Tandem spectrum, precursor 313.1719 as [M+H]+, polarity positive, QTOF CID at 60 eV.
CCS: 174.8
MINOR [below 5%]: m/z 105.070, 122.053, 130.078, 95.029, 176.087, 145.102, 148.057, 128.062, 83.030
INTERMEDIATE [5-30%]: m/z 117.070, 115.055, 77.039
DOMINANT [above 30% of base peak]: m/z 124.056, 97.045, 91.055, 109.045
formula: C19H21FN2O
smiles: NC(=O)C(c1ccc(F)cc1)N1CCCC(c2ccccc2)C1
